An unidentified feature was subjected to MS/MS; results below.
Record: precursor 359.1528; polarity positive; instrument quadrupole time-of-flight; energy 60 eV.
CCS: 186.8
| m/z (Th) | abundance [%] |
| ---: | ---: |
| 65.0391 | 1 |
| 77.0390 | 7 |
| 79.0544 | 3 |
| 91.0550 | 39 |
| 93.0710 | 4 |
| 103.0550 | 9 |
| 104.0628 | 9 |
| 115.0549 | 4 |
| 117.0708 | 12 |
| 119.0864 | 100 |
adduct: [M+H]+
formula: C20H23ClN2O2
smiles: Cc1cccc(C)c1CN1CC2CN(C(=O)c3ccc(Cl)o3)CC2C1
name: (3aR,6aS)-2-(5-chlorofuran-2-carbonyl)-5-[(2,6-dimethylphenyl)methyl]-octahydropyrrolo[3,4-c]pyrrole
